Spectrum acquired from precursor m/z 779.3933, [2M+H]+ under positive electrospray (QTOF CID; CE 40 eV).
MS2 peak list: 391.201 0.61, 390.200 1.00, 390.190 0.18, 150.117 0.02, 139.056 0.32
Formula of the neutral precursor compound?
C21H25F2N3O2
Peak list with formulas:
139.056 C8H8FO+
Structure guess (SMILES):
COc1ccc(CNCCC(=O)N2CCN(c3ccc(F)cc3)CC2)cc1F
